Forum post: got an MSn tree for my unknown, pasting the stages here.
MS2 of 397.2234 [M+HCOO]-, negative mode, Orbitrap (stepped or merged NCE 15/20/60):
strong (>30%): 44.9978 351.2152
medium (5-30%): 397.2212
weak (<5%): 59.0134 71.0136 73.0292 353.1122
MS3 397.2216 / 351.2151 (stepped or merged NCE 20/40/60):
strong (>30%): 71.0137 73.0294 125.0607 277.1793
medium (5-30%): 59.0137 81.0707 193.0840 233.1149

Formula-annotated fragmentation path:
C21H33O7-, minus CH2O2 gives C20H31O5-
formula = C20H32O5
np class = Terpenoids > Diterpenoids > Labdane diterpenoids
name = Sterebin B
smiles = CC(=O)OC1C(O)C(C)(O)C(C=CC(C)=O)C2(C)CCCC(C)(C)C12
reported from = Stevia rebaudiana
